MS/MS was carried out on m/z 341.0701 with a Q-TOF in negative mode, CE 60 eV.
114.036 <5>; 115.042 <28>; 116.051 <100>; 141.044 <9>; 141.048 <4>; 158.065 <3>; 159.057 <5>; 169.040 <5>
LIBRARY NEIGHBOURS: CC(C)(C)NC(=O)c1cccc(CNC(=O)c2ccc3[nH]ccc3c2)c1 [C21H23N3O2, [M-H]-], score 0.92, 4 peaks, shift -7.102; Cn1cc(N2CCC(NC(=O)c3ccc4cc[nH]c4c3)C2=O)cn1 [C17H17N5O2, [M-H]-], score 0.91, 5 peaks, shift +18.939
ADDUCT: [M-H]-
NEUTRAL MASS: 342.0771
CANDIDATE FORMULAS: C18H15ClN2O3 (+0.7 ppm), C14H16F2N4S2 (-3.1 ppm), C11H12ClFN8O2 (+5.3 ppm), C13H11N8O2P (+9.1 ppm), C14H19ClN4S2 (+10.0 ppm); 103 CHNOPSFCl formulas within 10 ppm
FORMULA: C18H15ClN2O3
FRAGMENTS: 169.040 C10H5N2O-; 159.057 C9H7N2O-; 141.048 C8H10Cl-; 116.051 C8H6N-; 115.042 C8H5N-; 114.036 C8H4N-
GROUPS: carboxylic acid; amide; benzene ring; indole; aryl chloride
NAME: 3-(3-chlorophenyl)-3-[(1H-indol-4-yl)formamido]propanoic acid
SMILES: C(=O)(NC(CC(=O)O)c1cccc(Cl)c1)c1cccc2[nH]ccc12
